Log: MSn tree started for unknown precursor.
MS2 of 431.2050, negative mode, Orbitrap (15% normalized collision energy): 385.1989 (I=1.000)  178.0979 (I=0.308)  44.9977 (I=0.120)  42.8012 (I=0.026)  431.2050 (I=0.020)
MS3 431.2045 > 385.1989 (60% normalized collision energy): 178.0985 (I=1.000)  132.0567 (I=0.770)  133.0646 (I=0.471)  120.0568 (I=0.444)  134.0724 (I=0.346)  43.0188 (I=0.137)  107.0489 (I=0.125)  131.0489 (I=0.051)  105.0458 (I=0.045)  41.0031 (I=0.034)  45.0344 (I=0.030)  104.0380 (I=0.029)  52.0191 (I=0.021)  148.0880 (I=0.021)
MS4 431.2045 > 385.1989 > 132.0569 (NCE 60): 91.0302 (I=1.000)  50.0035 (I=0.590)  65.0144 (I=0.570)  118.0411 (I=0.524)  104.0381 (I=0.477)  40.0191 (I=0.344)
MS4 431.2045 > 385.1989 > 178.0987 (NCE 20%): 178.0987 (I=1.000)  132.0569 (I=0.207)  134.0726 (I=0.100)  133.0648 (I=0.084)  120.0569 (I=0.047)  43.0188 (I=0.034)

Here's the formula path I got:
C20H27N6O5- -(CH2O2)-> C19H25N6O3- -(C12H19N3O3)-> C7H6N3-
C20H27N6O5- -(CH2O2)-> C19H25N6O3- -(C10H13N3O2)-> C9H12N3O-
{"adduct": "[M+HCOO]-", "formula": "C19H26N6O3", "smiles": "Cn1cc(C2OCCCC2NC(=O)Nc2ccc(N3CCOCC3)nc2)cn1"}
